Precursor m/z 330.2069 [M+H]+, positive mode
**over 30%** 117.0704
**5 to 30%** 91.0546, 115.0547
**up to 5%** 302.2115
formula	C20H27NO3
fragments	117.0704 C9H9+, 115.0547 C9H7+, 91.0546 C7H7+
name	3-ethoxy-7-(1-phenylcyclopropanecarbonyl)-7-azaspiro[3.5]nonan-1-ol
smiles	CCOC1CC(O)C12CCN(C(=O)C1(c3ccccc3)CC1)CC2
instrument	Bruker timsTOF Pro 2
collision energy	40 eV
ccs	179.0
